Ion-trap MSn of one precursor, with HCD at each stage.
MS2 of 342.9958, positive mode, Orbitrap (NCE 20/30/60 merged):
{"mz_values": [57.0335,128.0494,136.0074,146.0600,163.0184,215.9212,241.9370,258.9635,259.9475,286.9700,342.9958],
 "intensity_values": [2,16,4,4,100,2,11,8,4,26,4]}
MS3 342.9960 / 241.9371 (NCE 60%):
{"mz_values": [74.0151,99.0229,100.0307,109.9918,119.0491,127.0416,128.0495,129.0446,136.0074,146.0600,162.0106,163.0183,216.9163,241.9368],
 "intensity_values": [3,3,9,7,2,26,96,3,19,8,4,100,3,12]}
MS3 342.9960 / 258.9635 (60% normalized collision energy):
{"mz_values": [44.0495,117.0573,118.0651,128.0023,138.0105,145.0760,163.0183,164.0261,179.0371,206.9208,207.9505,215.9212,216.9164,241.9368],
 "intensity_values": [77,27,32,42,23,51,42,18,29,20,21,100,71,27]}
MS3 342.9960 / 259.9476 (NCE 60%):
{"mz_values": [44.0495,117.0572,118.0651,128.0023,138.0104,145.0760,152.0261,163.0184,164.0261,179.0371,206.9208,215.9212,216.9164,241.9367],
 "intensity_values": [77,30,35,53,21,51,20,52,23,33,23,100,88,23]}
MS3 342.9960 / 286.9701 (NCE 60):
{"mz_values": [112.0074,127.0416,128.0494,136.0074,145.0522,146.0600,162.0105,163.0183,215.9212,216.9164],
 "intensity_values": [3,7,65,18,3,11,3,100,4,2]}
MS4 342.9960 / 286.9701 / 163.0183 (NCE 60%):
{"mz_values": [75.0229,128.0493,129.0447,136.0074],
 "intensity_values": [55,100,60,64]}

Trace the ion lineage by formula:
C12H13BrClN4O+, minus C3H4O gives C9H9BrClN4+
Precursor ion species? [M+H]+
What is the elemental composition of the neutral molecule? C12H12BrClN4O
Proposed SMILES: CCC(=O)NCc1cn(-c2ccc(Br)cc2Cl)nn1
